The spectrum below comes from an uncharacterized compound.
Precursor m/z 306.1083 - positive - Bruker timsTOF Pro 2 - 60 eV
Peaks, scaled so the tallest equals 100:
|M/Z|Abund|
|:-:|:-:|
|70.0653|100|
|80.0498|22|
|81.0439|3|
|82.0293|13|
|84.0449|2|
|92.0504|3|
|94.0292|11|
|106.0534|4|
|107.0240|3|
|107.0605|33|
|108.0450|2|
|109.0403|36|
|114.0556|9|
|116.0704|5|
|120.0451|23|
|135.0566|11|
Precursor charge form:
[M+H]+
Write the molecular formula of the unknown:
C14H15N3O5
Translate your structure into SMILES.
C1CC(C(=O)O)N(C(=O)CCc2nc(-c3ccoc3)no2)C1
What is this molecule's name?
1-{3-[3-(furan-3-yl)-1,2,4-oxadiazol-5-yl]propanoyl}pyrrolidine-2-carboxylic acid
